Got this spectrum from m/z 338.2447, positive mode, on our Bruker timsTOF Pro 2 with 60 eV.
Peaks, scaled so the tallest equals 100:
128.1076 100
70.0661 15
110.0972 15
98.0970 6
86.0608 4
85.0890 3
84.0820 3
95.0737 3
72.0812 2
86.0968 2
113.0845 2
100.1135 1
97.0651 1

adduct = [M+H]+
formula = C18H31N3O3
groups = amide, tertiary amine, piperidine, morpholine, pyrrolidine
smiles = CC1CN(CC(=O)N2CCC(C(=O)N3CCCC3)CC2)C(C)CO1
name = 2-(2,5-dimethylmorpholin-4-yl)-1-[4-(pyrrolidine-1-carbonyl)piperidin-1-yl]ethan-1-one
